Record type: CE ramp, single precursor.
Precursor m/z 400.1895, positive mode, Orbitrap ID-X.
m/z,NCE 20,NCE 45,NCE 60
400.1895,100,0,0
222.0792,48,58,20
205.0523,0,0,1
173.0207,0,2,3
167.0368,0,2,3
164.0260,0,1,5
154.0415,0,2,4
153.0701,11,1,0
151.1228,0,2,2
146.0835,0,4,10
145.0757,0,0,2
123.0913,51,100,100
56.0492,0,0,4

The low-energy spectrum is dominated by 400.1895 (C21H27ClN5O+), the high-energy spectrum by 123.0913 (C7H11N2+).
{"adduct": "[M+H]+", "fragments": "222.0792 C11H13ClN3+, 146.0835 C9H10N2+, 123.0913 C7H11N2+", "formula": "C21H26ClN5O", "smiles": "Cc1nn(-c2ccc(Cl)cc2)c(NC(=O)C(C)Cc2c(C)nn(C)c2C)c1C", "name": "N-[1-(4-chlorophenyl)-3,4-dimethyl-1H-pyrazol-5-yl]-2-methyl-3-(1,3,5-trimethyl-1H-pyrazol-4-yl)propanamide"}
